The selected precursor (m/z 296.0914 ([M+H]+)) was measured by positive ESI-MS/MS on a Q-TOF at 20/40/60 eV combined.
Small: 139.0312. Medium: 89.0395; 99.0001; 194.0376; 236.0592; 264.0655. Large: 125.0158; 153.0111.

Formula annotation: C12H14ClN5O2. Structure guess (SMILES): COCC(NC(=O)c1ccc(C)c(Cl)c1)c1nnn[nH]1. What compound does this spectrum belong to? 3-chloro-N-[2-methoxy-1-(1H-1,2,3,4-tetrazol-5-yl)ethyl]-4-methylbenzamide.
